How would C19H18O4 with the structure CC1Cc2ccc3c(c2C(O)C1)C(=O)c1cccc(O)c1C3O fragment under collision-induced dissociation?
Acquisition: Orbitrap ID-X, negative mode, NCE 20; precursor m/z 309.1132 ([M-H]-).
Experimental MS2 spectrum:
(281.1166,33) [C18H17O3-],(291.1008,38) [C19H15O3-],(307.0956,5),(309.1111,100) [C19H17O4-]
